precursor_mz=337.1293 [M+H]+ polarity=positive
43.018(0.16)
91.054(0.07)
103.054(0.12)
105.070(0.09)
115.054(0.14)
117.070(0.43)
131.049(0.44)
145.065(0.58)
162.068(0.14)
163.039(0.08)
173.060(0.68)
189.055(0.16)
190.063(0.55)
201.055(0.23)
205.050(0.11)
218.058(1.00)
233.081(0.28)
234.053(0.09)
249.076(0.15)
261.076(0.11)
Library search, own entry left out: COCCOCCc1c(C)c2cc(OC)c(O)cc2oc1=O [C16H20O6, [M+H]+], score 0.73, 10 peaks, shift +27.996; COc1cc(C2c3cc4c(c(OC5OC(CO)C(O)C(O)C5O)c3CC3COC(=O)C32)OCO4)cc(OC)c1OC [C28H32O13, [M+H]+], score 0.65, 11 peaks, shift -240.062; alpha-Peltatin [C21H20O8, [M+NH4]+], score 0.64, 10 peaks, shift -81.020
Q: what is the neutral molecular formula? C17H20O7
Degree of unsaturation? 8
Give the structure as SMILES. COCCOCCc1c(C)c2cc(OC)c(O)c(C=O)c2oc1=O
Instrument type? Orbitrap ID-X
CE: NCE 60%
